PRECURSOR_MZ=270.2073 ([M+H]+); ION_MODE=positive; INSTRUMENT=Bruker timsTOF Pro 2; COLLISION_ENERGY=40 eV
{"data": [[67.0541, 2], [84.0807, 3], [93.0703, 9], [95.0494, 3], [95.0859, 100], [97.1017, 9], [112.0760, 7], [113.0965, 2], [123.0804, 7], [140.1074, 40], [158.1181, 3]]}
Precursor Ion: C15H28NO3+
Formula: C15H27NO3
Groups: amide; alcohol
Smiles: CC(C)C1OCCC1C(=O)NC1CCC(CO)CC1
